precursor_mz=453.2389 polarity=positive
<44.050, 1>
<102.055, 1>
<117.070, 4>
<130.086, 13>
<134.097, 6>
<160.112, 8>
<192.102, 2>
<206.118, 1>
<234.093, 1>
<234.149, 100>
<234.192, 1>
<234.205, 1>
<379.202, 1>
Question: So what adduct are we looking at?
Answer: [M+H]+
Question: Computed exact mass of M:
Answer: 452.2311
Question: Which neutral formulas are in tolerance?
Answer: C19H38ClN4O4P (-0.7 ppm), C20H38Cl2N4O3 (-1.0 ppm), C26H32N2O5 (+1.1 ppm), C29H37ClS (+2.6 ppm), C24H29FN6O2 (-4.4 ppm); 69 CHNOPSFCl formulas within 5 ppm
Question: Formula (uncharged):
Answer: C26H32N2O5
Question: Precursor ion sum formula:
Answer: C26H33N2O5+
Question: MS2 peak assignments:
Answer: 234.149 C14H20NO2+, 160.112 C11H14N+, 130.086 C6H12NO2+
Question: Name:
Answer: Delapril
Question: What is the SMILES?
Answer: c1ccc2c(c1)CC(N(CC(=O)O)C(=O)C(C)NC(CCc1ccccc1)C(=O)OCC)C2
Question: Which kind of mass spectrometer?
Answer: Orbitrap ID-X
Question: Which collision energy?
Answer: NCE 30%
